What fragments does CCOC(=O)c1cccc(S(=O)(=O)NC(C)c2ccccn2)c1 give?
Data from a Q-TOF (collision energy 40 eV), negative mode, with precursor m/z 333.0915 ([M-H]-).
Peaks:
medium (5-30%) | 121.029 [C7H5O2-]
tall (>30%) | 149.058 149.062 [C9H9O2-] 213.019 213.024 [C9H9O4S-] 213.028
Collision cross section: 179.1
